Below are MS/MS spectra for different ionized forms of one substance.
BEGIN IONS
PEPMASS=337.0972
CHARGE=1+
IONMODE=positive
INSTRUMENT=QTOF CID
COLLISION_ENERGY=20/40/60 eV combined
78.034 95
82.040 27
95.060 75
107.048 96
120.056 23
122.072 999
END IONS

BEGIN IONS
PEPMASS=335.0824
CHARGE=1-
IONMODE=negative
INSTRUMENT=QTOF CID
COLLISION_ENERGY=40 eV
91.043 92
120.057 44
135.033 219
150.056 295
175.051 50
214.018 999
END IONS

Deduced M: 336.0899 from 337.0972 as [M+H]+; 336.0897 from 335.0824 as [M-H]-.
What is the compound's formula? C14H16N4O4S
Assign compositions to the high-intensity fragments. from the [M+H]+ precursor, 122.072 C6H8N3+, 107.048 C7H7O+
Can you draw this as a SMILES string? COC(=O)c1cccc(S(=O)(=O)NC2(c3nnc[nH]3)CCC2)c1
